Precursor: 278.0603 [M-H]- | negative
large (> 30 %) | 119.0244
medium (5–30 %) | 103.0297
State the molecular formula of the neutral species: C12H13N3O3S. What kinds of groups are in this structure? amide, nitrile, sulfonamide, pyridine. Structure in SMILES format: N#Cc1cncc(S(=O)(=O)NC(=O)C2CCCC2)c1. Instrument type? Orbitrap ID-X. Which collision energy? NCE 45.
